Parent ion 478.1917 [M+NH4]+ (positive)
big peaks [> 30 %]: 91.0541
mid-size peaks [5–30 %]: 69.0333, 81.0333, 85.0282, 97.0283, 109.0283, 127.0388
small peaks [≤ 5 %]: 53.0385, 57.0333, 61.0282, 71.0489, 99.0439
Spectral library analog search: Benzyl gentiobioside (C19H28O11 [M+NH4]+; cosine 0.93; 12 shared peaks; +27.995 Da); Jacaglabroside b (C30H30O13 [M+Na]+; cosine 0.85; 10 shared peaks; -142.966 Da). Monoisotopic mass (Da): 460.1581. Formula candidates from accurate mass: C20H28O12 (-0.4 ppm), C22H23ClF2N6O (-2.4 ppm), C16H31Cl2FN6O2S (-2.5 ppm), C17H29FO13 (-2.9 ppm); 144 CHNOPSFCl formulas within 5 ppm. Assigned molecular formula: C20H28O12. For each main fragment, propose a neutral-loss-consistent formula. 97.0283 C5H5O2+; 91.0541 C7H7+; 85.0282 C4H5O2+; 81.0333 C5H5O+; 69.0333 C4H5O+. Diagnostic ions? 91.0541 = benzyl/tropylium. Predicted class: Organic oxygen compounds > Organooxygen compounds > Carbohydrates and carbohydrate conjugates. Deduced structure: O=C(Cc1ccccc1)OCC1OC(OC2OC(CO)C(O)C(O)C2O)C(O)C(O)C1O. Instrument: Orbitrap ID-X. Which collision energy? NCE 60%.
